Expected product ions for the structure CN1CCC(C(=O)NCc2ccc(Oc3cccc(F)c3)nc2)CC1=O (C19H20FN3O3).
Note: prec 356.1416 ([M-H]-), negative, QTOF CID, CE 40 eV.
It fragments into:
m/z & rel. int. & assignment \\
96.009 & 151 & C4H2NO2- \\
110.062 & 47 &  \\
111.026 & 999 & C6H4FO- \\
138.056 & 308 & C7H8NO2- \\
160.059 & 30 &  \\
188.052 & 305 & C11H7FNO- \\
298.077 & 73 &  \\
356.144 & 47 & C19H19FN3O3- \\
Ion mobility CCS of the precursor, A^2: 194.0
